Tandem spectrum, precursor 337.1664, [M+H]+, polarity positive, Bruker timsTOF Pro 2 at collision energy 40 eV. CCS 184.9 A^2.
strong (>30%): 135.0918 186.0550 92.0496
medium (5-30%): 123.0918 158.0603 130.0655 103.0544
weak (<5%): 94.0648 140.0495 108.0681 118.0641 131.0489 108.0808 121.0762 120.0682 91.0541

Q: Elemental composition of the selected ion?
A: C19H21N4O2+
Q: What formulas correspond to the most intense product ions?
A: 186.0550 C11H8NO2+; 158.0603 C10H8NO+; 135.0918 C8H11N2+; 130.0655 C9H8N+; 123.0918 C7H11N2+; 92.0496 C6H6N+
Q: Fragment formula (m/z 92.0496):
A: C6H6N+
Q: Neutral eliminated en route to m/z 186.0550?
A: C8H13N3
Q: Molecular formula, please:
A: C19H20N4O2
Q: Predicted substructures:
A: amide, aniline nitrogen, pyridine, furan
Q: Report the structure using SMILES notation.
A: Cc1nc(-c2ccco2)ccc1C(=O)NCc1cccnc1N(C)C
